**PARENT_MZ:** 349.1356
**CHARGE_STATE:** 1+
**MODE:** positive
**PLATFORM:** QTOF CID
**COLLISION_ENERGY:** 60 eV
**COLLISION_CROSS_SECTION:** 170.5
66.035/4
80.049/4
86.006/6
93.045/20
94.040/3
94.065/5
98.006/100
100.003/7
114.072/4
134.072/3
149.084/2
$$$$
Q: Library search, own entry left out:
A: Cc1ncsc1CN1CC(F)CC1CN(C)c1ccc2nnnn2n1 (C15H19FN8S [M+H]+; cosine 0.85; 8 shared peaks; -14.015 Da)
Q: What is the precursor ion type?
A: [M+H]+
Q: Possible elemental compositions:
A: C15H23Cl2FN4 (-0.2 ppm), C11H26FN2O5PS (-0.2 ppm), C14H17FN8S (+0.7 ppm), C19H22FO3P (-2.1 ppm); 86 CHNOPSFCl formulas within 10 ppm
Q: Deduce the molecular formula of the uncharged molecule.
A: C14H17FN8S
Q: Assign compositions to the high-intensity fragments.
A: 114.072 C6H9FN+, 98.006 C4H4NS+, 94.065 C6H8N+, 86.006 C3H4NS+, 80.049 C5H6N+, 66.035 C4H4N+
Q: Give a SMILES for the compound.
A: CN(CC1CC(F)CN1Cc1nccs1)c1ccc2nnnn2n1
